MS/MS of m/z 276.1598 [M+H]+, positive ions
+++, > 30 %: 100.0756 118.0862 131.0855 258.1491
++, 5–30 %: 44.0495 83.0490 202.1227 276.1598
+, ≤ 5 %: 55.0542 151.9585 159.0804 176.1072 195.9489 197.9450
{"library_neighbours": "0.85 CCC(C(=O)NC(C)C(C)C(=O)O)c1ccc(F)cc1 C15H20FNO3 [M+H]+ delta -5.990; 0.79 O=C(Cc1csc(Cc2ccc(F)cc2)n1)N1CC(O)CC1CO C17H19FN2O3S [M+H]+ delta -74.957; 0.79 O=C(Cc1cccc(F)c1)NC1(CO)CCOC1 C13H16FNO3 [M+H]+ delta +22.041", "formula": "C16H21NO3", "rdbe": "7", "smiles": "CC(NC(=O)C1CCc2ccccc2C1)C(C)C(=O)O", "name": "2-methyl-3-[(1,2,3,4-tetrahydronaphthalen-2-yl)formamido]butanoic acid", "instrument": "Orbitrap ID-X", "collision_energy": "20% (normalized)"}
